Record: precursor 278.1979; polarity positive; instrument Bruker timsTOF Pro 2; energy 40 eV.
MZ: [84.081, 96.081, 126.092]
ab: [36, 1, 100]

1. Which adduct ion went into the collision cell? [M+H]+
2. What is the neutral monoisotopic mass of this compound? 277.1903
3. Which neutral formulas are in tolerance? C14H23N5O (+1.3 ppm), C11H24FN5O2 (-2.8 ppm), C13H27NO5 (+6.1 ppm); 6 CHNOPSFCl formulas within 10 ppm
4. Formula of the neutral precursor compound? C14H23N5O
5. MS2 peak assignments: 126.092 C7H12NO+, 84.081 C5H10N+
6. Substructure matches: amide, tertiary amine, pyrrolidine
7. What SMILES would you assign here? C1CCC(CN(C(C)=O)C2CC2)N1Cc1ncnn1C
